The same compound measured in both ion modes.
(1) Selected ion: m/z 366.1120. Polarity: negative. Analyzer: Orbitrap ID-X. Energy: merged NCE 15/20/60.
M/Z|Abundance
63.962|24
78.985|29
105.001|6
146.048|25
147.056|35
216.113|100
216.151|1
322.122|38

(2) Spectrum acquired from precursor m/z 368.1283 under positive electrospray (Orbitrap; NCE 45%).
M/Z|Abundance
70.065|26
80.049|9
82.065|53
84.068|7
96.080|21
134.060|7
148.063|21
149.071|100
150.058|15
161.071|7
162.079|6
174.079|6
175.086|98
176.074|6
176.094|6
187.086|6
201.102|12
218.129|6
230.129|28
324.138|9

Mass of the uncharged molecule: 367.1193 from 366.1120 as [M-H]-; 367.1210 from 368.1283 as [M+H]+.
{"formula": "C16H21N3O5S", "fragments": "from the [M+H]+ precursor, 230.129 C13H16N3O+, 175.086 C10H11N2O+, 149.071 C8H9N2O+, 82.065 C5H8N+, 70.065 C4H8N+", "smiles": "Cc1ccc2oc(N3CCN(CCS(=O)(=O)CC(=O)O)CC3)nc2c1"}
